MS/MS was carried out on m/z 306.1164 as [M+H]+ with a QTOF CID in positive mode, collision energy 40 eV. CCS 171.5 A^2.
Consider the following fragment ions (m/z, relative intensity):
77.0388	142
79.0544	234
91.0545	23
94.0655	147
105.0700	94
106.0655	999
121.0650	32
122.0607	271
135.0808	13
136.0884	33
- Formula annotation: C16H19NO3S
- Groups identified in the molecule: methoxy; aniline nitrogen; sulfonamide; benzene ring
- What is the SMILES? COc1cc(C)c(C)cc1S(=O)(=O)Nc1ccc(C)cc1
